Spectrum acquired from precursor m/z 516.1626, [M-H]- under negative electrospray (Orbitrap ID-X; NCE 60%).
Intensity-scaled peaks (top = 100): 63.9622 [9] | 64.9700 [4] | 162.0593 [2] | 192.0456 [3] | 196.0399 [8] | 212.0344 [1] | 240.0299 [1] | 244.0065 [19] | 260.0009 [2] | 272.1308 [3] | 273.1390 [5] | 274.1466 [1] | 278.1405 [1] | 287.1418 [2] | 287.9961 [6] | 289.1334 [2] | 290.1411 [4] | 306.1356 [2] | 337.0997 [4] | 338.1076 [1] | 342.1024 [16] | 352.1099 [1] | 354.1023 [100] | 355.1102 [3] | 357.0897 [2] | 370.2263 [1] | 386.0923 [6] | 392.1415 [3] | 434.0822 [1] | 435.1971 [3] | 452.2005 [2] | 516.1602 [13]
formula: C25H31N3O5S2
smiles: O=S(=O)(NC1CCCCC1)c1ccc2c(c1)C(=NO)c1cc(S(=O)(=O)NC3CCCCC3)ccc1-2
name: FIN56
